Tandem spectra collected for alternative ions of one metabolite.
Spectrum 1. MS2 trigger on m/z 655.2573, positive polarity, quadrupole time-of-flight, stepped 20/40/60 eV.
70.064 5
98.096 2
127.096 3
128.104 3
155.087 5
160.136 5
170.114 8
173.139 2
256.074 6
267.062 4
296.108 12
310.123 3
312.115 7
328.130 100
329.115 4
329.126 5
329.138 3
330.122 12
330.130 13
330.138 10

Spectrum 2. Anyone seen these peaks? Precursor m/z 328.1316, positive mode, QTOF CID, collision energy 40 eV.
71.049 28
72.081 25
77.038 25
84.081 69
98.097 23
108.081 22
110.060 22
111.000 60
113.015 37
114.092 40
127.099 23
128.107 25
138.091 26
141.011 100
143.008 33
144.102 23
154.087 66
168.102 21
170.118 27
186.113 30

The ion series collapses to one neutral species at 327.1250 from 655.2573 as [2M+H]+; 327.1243 from 328.1316 as [M+H]+.
1. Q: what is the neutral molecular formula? C16H22ClNO4
2. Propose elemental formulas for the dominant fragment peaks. from the [2M+H]+ precursor, 328.130 C16H23ClNO4+, 256.074 C12H15ClNO3+, 160.136 C8H18NO2+, 70.064 C4H8N+
3. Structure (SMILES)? COCC1CN(C(=O)COc2cccc(Cl)c2)CC(C)(C)O1
4. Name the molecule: 2-(3-chlorophenoxy)-1-[6-(methoxymethyl)-2,2-dimethylmorpholin-4-yl]ethan-1-one
